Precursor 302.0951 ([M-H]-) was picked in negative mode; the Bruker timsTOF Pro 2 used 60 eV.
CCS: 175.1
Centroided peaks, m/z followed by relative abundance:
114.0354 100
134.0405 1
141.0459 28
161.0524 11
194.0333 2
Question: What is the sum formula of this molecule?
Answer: C15H14FN3O3
Question: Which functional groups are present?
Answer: carboxylic acid; amide; benzene ring; pyrazole; aryl fluoride
Question: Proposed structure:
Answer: O=C(O)C1(NC(=O)c2ccc(-n3cccn3)c(F)c2)CCC1
Question: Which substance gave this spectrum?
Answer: 1-[3-fluoro-4-(1H-pyrazol-1-yl)benzamido]cyclobutane-1-carboxylic acid
